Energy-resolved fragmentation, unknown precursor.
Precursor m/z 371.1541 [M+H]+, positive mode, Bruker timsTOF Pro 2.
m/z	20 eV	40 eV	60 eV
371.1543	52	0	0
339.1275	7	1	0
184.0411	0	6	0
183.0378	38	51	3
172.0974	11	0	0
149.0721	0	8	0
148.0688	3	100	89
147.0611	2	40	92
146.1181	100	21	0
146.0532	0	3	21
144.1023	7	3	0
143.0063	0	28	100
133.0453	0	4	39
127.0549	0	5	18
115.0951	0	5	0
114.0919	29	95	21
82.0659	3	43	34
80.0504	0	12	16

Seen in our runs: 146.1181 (C7H16NO2+) tops the low-energy scan, 143.0063 (C7H5ClF+) tops the high-energy scan.
Determine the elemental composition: C18H24ClFN2O3
What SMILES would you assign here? COCC1CC(OC)CN1C(=O)NC(c1ccc(F)c(Cl)c1)C1CC1
